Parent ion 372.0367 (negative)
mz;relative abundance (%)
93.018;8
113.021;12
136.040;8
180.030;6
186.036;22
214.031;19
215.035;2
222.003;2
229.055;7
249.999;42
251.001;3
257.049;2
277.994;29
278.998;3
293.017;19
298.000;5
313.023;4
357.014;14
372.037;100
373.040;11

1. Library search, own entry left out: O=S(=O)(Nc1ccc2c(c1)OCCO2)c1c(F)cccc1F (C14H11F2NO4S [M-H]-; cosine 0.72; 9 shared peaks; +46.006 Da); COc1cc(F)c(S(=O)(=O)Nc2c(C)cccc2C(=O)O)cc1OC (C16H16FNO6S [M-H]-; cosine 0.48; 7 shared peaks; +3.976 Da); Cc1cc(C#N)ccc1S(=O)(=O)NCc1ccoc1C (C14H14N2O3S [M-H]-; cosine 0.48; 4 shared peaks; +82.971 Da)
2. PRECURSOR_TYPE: [M-H]-
3. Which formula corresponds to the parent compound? C15H13F2NO6S
4. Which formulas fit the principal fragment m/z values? 357.014 C14H9F2NO6S-; 298.000 C12H6F2NO4S-; 180.030 C8H6NO4-; 136.040 C7H6NO2-; 113.021 C6H3F2-
5. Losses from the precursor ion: CH3 (a methyl radical) to 357.014
6. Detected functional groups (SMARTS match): carboxylic acid, methoxy, aniline nitrogen, sulfonamide, benzene ring, aryl fluoride
7. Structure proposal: COc1c(NS(=O)(=O)c2c(F)cccc2F)cc(C(=O)O)cc1OC
8. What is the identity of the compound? 3-(2,6-difluorobenzenesulfonamido)-4,5-dimethoxybenzoic acid
9. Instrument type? Bruker timsTOF Pro 2
10. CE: 20/40/60 eV combined
11. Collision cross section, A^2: 175.5
